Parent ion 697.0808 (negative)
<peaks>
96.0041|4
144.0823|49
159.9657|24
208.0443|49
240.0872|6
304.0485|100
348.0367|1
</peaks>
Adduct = [2M-H]-
Formula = C16H15NO4S2
Fragments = 208.0443 C10H10NO2S-; 159.9657 C5H4O2S2-; 144.0823 C10H10N-; 96.0041 C5H4S-
Rdbe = 10
Smiles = c1ccc2c(c1)N(S(=O)(=O)c1ccc(CC(=O)O)s1)CC21CC1
Name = 2-[5-({1',2'-dihydrospiro[cyclopropane-1,3'-indol]-1'-yl}sulfonyl)thiophen-2-yl]acetic acid
Instrument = Bruker timsTOF Pro 2
Collision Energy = 20/40/60 eV combined
Ccs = 238.6
